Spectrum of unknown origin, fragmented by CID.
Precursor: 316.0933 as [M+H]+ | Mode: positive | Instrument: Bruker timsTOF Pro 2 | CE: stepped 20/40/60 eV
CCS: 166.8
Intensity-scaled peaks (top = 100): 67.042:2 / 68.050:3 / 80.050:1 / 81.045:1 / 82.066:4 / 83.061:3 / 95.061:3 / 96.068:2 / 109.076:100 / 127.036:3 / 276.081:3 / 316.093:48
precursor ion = C13H16F2N3O2S+
formula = C13H15F2N3O2S
groups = sulfonamide; benzene ring; pyrazole
smiles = Cn1cc(CCNS(=O)(=O)c2ccccc2C(F)F)cn1
